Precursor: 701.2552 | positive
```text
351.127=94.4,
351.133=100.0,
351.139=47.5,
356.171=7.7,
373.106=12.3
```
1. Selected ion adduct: [2M+H]+
2. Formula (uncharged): C18H17F3N2O2
3. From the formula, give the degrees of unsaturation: 10
4. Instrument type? Bruker timsTOF Pro 2
5. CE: 20 eV
6. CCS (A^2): 271.6
